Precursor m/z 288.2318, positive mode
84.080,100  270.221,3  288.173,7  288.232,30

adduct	[M+H]+
formula	C19H29NO
class	Amines
smiles	OC(CCN1CCCC1)(c1ccccc1)C1CCCCC1
name	PROCYCLIDINE
instrument	Orbitrap ID-X
collision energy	NCE 20%
